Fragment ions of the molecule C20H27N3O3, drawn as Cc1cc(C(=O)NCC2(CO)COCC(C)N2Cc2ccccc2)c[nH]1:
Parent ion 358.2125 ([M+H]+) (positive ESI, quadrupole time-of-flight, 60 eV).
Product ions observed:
big peaks (above 30% of base peak): 91.0548, 108.0450 | mid-size peaks (5-30%): 183.0683 | small peaks (below 5%): 65.0395, 80.0501, 154.0652, 155.0727
Ion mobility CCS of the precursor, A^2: 185.1
